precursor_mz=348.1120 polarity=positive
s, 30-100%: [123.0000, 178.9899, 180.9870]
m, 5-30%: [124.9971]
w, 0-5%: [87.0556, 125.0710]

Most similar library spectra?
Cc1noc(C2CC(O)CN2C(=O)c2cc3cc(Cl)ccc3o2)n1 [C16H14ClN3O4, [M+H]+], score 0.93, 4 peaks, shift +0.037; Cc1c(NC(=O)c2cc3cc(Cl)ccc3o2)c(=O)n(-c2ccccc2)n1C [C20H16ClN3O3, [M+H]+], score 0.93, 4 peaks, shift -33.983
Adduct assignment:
[M+H]+
Which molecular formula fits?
C17H18ClN3O3
Molecular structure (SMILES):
O=C(c1cc2cc(Cl)ccc2o1)N1CCC(N2CCNC2=O)CC1
Instrument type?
Bruker timsTOF Pro 2
Which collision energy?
60 eV
Collision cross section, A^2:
179.9
